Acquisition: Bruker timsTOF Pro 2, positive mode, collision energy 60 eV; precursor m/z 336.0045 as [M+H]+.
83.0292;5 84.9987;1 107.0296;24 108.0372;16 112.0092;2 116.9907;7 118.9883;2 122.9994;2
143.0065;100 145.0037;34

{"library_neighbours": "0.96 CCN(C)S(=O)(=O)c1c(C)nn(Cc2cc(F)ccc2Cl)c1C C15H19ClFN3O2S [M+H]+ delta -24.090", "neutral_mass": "334.9965", "formula": "C11H11ClFN3O2S2", "precursor_ion": "C11H12ClFN3O2S2+", "fragments": "143.0065 C7H5ClF+; 108.0372 C7H5F+; 107.0296 C7H4F+", "smiles": "CN(Cc1c(F)cccc1Cl)c1ncc(S(N)(=O)=O)s1", "name": "2-{[(2-chloro-6-fluorophenyl)methyl](methyl)amino}-1,3-thiazole-5-sulfonamide"}
